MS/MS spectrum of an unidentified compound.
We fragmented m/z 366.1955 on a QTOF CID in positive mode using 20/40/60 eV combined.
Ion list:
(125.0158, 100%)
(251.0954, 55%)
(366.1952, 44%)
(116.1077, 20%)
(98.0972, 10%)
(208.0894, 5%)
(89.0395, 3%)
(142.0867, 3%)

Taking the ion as [M+H]+, the neutral mass is 366.1955 - 1.0073 = 365.1882 Da.
Of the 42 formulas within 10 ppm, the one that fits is C19H28ClN3O2 (+3.3 ppm, RDBE 7).
With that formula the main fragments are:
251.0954 C13H16ClN2O+, loss of C6H13NO
208.0894 C12H15ClN+, loss of C7H14N2O2
125.0158 C7H6Cl+, loss of C12H23N3O2; chlorobenzyl
116.1077 C6H14NO+, loss of C13H15ClN2O
98.0972 C6H12N+, loss of C13H17ClN2O2
Structural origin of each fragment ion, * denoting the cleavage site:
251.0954 *C(=O)NC1CCN(Cc2ccc(Cl)cc2)CC1
208.0894 *C1CCN(Cc2ccc(Cl)cc2)CC1
125.0158 *Cc1ccc(Cl)cc1
116.1077 *N1CCC(C(C)O)C1
Compound: N-{1-[(4-chlorophenyl)methyl]piperidin-4-yl}-3-(1-hydroxyethyl)pyrrolidine-1-carboxamide. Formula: C19H28ClN3O2. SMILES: C1C(C(C)O)CCN1C(=O)NC1CCN(Cc2ccc(Cl)cc2)CC1.
